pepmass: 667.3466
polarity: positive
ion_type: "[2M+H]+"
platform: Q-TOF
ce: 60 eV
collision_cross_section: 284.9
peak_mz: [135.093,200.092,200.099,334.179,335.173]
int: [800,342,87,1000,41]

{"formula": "C18H19N7", "fragments": "334.179 C18H20N7+; 200.092 C10H10N5+; 135.093 C8H11N2+", "groups": "benzene ring; pyridine", "smiles": "Cc1nnc2c3ccccc3c(NCc3cccnc3N(C)C)nn12"}
